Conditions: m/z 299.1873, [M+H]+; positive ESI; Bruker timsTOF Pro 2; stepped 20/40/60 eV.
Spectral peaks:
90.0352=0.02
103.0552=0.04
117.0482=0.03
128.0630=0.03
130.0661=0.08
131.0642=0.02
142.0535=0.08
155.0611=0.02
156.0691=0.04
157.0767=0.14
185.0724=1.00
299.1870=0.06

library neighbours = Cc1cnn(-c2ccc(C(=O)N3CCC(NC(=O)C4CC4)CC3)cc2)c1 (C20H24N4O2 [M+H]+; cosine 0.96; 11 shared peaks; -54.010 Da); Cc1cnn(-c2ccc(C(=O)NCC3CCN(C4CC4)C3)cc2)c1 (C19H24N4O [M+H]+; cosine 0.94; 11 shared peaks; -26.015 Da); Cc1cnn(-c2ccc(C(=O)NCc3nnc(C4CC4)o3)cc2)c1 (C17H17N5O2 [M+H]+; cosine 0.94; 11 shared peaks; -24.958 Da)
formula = C17H22N4O
smiles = C(=O)(c1ccc(-n2cc(C)cn2)cc1)N1CCC(N)CC1C
name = 2-methyl-1-[4-(4-methyl-1H-pyrazol-1-yl)benzoyl]piperidin-4-amine
